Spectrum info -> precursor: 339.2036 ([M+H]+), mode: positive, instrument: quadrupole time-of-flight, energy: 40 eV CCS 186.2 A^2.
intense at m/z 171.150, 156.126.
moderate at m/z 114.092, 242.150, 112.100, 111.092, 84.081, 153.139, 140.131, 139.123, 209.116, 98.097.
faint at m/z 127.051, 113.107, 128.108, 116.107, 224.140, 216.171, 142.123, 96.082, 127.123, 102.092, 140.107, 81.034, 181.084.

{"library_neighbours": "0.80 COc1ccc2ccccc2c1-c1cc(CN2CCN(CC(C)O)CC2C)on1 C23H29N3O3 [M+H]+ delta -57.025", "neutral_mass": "338.1954", "formula": "C16H26N4O4", "smiles": "CC(O)CN1CCN(CC(=O)NC(=O)NCc2ccco2)C(C)C1"}
